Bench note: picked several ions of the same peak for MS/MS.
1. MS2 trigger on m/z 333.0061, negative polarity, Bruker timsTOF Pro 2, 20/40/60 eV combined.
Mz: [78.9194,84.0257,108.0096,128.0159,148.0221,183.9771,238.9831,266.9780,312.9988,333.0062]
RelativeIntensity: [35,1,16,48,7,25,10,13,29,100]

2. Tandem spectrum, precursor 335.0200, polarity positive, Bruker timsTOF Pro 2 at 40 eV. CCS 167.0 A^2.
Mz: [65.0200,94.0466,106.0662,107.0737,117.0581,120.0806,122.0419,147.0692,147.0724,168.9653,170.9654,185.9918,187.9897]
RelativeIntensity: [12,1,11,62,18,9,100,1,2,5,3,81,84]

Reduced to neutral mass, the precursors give 334.0134 from 333.0061 as [M-H]-, 334.0127 from 335.0200 as [M+H]+.
{"formula": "C12H13BrF2N2O2", "fragments": "from the [M-H]- precursor, 312.9988 C12H11BrFN2O2-, 183.9771 C7H7BrN-, 128.0159 C5H3FNO2-, 108.0096 C5H2NO2-, 78.9194 Br-", "smiles": "Cc1cc(Br)ccc1NC(=O)CNC(=O)C(C)(F)F"}
